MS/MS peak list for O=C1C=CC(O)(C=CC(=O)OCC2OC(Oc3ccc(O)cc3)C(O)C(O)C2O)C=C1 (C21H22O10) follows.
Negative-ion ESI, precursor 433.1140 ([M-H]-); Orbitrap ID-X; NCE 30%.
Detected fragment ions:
tall (above 30% of base peak): m/z 109.0295 [C6H5O2-] 179.0349 [C9H7O4-]
medium (5-30%): m/z 68.9981 [C3HO2-] 108.0218 [C6H4O2-] 151.0402 [C8H7O3-] 161.0245 [C9H5O3-]
short (below 5%): m/z 44.9980 [CHO2-] 87.0087 [C3H3O3-] 111.0088 [C5H3O3-] 323.0758 [C15H15O8-]
